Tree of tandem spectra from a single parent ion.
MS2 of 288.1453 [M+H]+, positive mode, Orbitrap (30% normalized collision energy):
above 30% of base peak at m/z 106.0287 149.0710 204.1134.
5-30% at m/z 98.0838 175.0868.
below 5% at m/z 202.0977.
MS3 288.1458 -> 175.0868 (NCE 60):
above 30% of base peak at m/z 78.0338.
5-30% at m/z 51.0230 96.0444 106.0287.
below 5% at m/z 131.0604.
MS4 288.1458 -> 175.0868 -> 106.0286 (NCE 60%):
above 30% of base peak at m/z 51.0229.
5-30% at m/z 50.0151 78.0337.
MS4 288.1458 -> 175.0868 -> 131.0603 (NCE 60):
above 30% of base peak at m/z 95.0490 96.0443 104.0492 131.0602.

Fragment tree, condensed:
C14H18N5O2+ -(C4H7N3O)-> C10H11N2O+ -(C4H7N)-> C6H4NO+
C14H18N5O2+ -(C4H7N3O)-> C10H11N2O+ -(C2H4O)-> C8H7N2+
Which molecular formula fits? C14H17N5O2. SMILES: Cc1nc(CN2CCN(C(=O)c3cccnc3)CC2)no1.
